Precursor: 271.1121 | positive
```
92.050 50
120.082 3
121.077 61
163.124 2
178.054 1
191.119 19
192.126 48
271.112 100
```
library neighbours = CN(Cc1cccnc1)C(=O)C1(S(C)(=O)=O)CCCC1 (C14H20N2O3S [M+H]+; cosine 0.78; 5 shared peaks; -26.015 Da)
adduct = [M+H]+
candidate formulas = C20H14O (+1.3 ppm), C17H15FO2 (-2.9 ppm), C8H17F2N4O2P (-3.3 ppm), C12H18N2O3S (+3.7 ppm), C11H21Cl2FN2 (-6.5 ppm); 27 CHNOPSFCl formulas within 10 ppm
formula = C12H18N2O3S
smiles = n1cccc(CN(C)C(=O)C(C)(C)S(C)(=O)=O)c1
instrument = Bruker timsTOF Pro 2
collision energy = 20 eV
ccs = 158.0
